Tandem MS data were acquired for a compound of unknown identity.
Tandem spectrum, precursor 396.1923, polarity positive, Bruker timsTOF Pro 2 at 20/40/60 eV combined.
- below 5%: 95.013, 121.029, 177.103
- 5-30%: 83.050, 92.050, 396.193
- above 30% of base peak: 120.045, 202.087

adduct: [M+H]+
formula: C22H25N3O4
smiles: CC1CC1C(=O)Nc1ccc(C(=O)NC2CCN(C(=O)c3ccco3)CC2)cc1
